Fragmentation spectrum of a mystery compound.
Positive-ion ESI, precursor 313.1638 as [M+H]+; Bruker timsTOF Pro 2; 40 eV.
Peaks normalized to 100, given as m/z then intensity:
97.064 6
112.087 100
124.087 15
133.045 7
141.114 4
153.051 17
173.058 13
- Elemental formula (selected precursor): C15H20F3N4+
- MS2 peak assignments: 153.051 C9H7F2+; 124.087 C6H10N3+; 112.087 C5H10N3+
- Seeing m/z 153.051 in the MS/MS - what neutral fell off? C6H13FN4
- Which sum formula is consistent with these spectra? C15H19F3N4
- Inferred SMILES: CCc1nnc(CNC(C)c2ccccc2C(F)(F)F)n1C
